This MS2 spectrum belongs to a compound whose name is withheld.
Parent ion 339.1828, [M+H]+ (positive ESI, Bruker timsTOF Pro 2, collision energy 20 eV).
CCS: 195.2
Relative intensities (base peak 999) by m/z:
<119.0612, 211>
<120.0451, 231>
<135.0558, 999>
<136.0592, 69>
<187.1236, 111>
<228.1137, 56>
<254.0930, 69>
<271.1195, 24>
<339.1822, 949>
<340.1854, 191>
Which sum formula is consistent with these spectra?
C19H22N4O2
Best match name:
N-[4-(cyclopentylcarbamoyl)phenyl]-4H,5H,6H-pyrrolo[1,2-b]pyrazole-2-carboxamide
SMILES:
O=C(NC1CCCC1)c1ccc(NC(=O)c2cc3n(n2)CCC3)cc1
